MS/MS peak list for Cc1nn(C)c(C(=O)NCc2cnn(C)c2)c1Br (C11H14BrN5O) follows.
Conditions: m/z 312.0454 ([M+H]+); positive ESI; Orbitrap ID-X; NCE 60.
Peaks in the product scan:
42.034|6,54.034|9,68.049|3,83.060|4,95.060|100
96.068|5,131.944|4,174.987|5,200.966|13
